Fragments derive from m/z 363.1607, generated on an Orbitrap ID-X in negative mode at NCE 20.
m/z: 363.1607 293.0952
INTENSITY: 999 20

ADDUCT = [M-H]-
NEUTRAL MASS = 364.1681
FORMULA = C16H24N6O2S
PRECURSOR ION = C16H23N6O2S-
RDBE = 8
GROUPS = sulfonamide, pyridine, pyrrolidine
SMILES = CC(C)c1nnc(CNc2ccc(S(=O)(=O)N3CCCC3)cn2)n1C
